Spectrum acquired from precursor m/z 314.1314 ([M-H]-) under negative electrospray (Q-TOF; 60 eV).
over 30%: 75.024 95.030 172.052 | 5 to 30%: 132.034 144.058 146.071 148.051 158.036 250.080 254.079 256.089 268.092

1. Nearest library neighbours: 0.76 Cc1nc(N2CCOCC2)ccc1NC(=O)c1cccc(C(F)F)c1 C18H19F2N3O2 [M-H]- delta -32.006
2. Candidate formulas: C17H18FN3O2 (+1.2 ppm), C10H26N3O4PS (+1.6 ppm), C12H21F4N3S (-1.8 ppm), C16H23ClFNO2 (-4.6 ppm); 34 CHNOPSFCl formulas within 10 ppm
3. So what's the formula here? C17H18FN3O2
4. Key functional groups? amide, benzene ring, pyridine, morpholine, aryl fluoride
5. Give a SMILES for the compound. Cc1nc(N2CCOCC2)ccc1NC(=O)c1cccc(F)c1
6. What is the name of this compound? 3-fluoro-N-[2-methyl-6-(morpholin-4-yl)pyridin-3-yl]benzamide
